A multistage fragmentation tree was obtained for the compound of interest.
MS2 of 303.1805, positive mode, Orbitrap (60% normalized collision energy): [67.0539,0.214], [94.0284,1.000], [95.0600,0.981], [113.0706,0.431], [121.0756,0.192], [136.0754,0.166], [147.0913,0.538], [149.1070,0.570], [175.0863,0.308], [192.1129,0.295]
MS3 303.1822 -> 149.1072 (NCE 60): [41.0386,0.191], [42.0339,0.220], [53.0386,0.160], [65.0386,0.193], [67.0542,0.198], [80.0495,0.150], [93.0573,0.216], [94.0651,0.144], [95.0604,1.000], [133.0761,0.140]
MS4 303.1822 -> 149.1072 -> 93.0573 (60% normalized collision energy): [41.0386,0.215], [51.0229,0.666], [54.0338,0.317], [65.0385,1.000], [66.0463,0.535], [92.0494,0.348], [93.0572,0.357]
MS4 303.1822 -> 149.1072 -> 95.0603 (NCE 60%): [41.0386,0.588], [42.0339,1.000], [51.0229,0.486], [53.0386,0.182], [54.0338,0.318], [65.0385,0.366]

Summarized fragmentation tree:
C16H23N4O2+ -(C7H10N2O2)-> C9H13N2+ -(C3H6N)-> C6H7N+
C16H23N4O2+ -(C7H10N2O2)-> C9H13N2+ -(C4H6)-> C5H7N2+
- Which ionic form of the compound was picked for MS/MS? [M+H]+
- Top-ranked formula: C16H22N4O2
- Structure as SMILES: Cc1cc(C2CCCN(C(=O)NCCc3ccco3)C2)n[nH]1
